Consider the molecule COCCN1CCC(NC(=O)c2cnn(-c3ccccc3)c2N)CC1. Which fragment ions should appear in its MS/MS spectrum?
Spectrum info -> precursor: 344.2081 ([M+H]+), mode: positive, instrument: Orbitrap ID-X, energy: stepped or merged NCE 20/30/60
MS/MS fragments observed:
**High [over 30%]** 186.066 [C10H8N3O+]	344.208 [C18H26N5O2+]	159.149 [C8H19N2O+]
**Mid [5 to 30%]** 142.122 [C8H16NO+]	136.050 [C6H6N3O+]	259.119	185.128 [C9H17N2O2+]	131.060	86.096 [C5H12N+]	164.045	119.060 [C7H7N2+]	97.065 [C6H9O+]	145.076 [C9H9N2+]	158.071 [C9H8N3+]	163.062 [C7H7N4O+]	269.140 [C15H17N4O+]
**Low [up to 5%]** 229.108 [C12H13N4O+]	169.040 [C10H5N2O+]	88.075 [C4H10NO+]	303.145
